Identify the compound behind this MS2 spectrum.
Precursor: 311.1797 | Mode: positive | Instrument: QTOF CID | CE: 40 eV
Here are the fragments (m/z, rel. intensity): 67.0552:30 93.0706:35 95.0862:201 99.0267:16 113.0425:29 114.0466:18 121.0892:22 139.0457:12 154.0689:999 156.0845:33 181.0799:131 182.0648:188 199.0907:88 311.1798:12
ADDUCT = [M+H]+
NEUTRAL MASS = 310.1715
PRECURSOR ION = C16H27N2O2S+
FRAGMENTS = 182.0648 C9H12NOS+; 154.0689 C8H12NS+; 95.0862 C7H11+
FORMULA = C16H26N2O2S
RDBE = 5
GROUPS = amide, alcohol, thiazole
SMILES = Cc1sc(CC(=O)NC2CCC(CO)CC2)nc1C(C)C
